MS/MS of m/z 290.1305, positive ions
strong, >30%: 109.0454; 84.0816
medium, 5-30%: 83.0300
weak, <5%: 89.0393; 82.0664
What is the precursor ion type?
[M+H]+
Monoisotopic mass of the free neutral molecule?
289.1227
Top-ranked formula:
C15H16FN3O2
Precursor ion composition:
C15H17FN3O2+
What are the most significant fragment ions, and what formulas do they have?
109.0454 C7H6F+, 84.0816 C5H10N+
Enter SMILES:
O=C(Cc1cccc(F)c1)N1CCCCC1c1ncon1
Instrument:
Bruker timsTOF Pro 2
Which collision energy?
60 eV
Collision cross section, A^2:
163.7
